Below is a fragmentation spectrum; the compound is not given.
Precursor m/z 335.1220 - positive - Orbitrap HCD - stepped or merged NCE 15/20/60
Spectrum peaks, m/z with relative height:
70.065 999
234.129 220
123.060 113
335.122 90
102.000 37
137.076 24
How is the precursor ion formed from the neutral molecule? [M+H]+
What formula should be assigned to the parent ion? C17H20FN2O2S+
Annotate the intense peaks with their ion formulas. 234.129 C14H17FNO+, 123.060 C8H8F+, 70.065 C4H8N+
Do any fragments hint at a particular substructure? 70.065 = pyrrolinium (proline/pyrrolidine immonium)
Determine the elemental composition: C17H19FN2O2S
Equivalents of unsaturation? 9
Structural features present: amide, benzene ring, pyrrolidine, thiazole, aryl fluoride
Assigned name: 3-(3-fluoro-4-methylphenyl)-1-[3-(1,3-thiazol-2-yloxy)pyrrolidin-1-yl]propan-1-one
What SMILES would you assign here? Cc1ccc(CCC(=O)N2CCC(Oc3nccs3)C2)cc1F
